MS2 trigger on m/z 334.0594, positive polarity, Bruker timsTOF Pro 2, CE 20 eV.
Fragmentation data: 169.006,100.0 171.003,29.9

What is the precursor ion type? [M+H]+
If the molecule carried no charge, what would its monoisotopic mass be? 333.0516
Which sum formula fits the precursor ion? C15H13ClN3O4+
Main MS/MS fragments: 169.006 C8H6ClO2+
What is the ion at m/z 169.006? C8H6ClO2+
Elemental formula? C15H12ClN3O4
Elucidated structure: COc1cc(Cl)ccc1C(=O)NCc1noc(-c2ccco2)n1
